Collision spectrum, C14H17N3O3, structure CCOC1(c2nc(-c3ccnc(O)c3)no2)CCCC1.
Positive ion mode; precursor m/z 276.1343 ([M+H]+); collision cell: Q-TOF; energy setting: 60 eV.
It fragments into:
major (>30%):
137.0350,121.0401,103.0295
moderate (5-30%):
146.0358,119.0245,91.0293,85.0652,76.0183,75.0107,67.0548
minor (<5%):
164.0453,118.0402
Ion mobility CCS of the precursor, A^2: 173.3
